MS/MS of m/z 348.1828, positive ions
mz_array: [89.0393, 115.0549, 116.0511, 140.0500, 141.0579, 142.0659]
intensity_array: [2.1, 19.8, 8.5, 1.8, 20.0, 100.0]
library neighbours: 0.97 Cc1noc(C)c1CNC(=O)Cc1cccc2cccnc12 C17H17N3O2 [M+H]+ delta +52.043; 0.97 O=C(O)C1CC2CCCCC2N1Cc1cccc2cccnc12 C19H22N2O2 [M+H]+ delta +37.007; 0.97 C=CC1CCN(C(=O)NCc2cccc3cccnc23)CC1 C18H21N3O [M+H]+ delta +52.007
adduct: [M+H]+
candidate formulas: C20H21N5O (+2.6 ppm), C19H26ClN3O (-2.6 ppm), C11H24F3N5O4 (-7.2 ppm), C17H31ClNO2P (-7.4 ppm); 38 CHNOPSFCl formulas within 10 ppm
formula: C20H21N5O
fragments: 142.0659 C10H8N+; 141.0579 C10H7N+
groups: amide, tertiary amine, benzene ring, pyridine, piperazine
smiles: Cc1cnc(C(=O)N2CCN(Cc3cccc4cccnc34)CC2)cn1
instrument: Bruker timsTOF Pro 2
collision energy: 60 eV
ccs: 186.3
